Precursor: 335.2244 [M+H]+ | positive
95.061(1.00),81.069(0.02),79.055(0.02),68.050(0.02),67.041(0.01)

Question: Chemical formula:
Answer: C18H27FN4O
Question: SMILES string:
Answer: CN(CC1CC(F)CN1Cc1ccnn1C)C(=O)C1CC1C1CC1
Question: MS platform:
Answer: Bruker timsTOF Pro 2
Question: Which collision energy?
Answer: 60 eV
Question: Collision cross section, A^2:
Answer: 179.3
